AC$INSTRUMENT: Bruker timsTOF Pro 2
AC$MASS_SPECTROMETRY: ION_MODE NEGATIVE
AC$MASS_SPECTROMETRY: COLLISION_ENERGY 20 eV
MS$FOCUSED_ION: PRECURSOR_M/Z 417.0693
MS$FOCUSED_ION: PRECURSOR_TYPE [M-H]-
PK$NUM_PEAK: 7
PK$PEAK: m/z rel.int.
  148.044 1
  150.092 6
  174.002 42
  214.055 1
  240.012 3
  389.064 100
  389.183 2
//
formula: C18H18N4O4S2
smiles: O=C(Nc1ccc(-c2csnn2)cc1)c1ccc(S(=O)(=O)N2CCCCC2)o1
